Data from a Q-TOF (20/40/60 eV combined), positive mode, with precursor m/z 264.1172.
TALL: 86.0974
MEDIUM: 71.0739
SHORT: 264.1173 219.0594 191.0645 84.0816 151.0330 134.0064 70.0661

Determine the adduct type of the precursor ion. [M+H]+. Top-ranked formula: C13H17N3OS. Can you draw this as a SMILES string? CCC(C(=O)Nc1nccc2sccc12)N(C)C.
